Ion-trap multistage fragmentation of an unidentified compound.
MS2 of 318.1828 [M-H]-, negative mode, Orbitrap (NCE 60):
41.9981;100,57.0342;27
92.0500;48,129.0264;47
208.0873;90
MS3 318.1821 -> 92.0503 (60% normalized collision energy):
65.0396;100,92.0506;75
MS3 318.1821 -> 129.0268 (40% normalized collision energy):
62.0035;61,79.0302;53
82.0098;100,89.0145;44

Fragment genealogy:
C17H24N3O3- -(C11H18N2O3)-> C6H6N-
1. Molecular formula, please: C17H25N3O3
2. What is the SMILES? CCCNC(=O)c1cccc(NC(=O)N2CCOCC(C)C2)c1
